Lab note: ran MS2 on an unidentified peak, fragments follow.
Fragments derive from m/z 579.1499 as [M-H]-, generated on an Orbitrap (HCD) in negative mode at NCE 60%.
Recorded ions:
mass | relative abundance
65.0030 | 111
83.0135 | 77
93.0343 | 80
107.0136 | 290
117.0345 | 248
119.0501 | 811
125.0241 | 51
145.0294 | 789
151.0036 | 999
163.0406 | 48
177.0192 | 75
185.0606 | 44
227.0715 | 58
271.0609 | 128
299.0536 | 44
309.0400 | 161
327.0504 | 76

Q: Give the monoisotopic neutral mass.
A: 580.1581
Q: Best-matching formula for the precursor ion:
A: C30H27O12-
Q: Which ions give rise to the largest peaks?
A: 309.0400 C17H9O6-; 271.0609 C15H11O5-; 151.0036 C7H3O4-; 145.0294 C9H5O2-; 119.0501 C8H7O-; 117.0345 C8H5O-; 107.0136 C6H3O2-; 65.0030 C4HO-
Q: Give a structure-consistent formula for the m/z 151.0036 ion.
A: C7H3O4-
Q: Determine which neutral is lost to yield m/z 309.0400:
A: C13H18O6
Q: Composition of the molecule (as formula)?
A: C30H28O12
Q: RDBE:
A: 17
Q: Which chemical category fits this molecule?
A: Flavonoid glycosides
Q: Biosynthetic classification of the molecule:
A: Shikimates and Phenylpropanoids > Flavonoids
Q: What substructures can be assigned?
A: ester, ketone, phenol, alcohol, benzene ring
Q: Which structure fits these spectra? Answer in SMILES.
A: O=C(C=Cc1ccc(O)cc1)OC1C(O)C(CO)OC(Oc2cc(O)c3c(c2)OC(c2ccc(O)cc2)CC3=O)C1O
Q: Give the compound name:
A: 7-[3-O-(4-Hydroxycinnamoyl)-beta-D-glucopyranosyloxy]-4',5-dihydroxyflavanone
Q: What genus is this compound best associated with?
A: Mabea
